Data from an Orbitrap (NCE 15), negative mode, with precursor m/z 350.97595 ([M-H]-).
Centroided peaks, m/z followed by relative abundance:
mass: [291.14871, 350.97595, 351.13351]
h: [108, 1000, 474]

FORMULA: C15H10Cl2N2O2S
PRECURSOR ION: C15H9Cl2N2O2S-
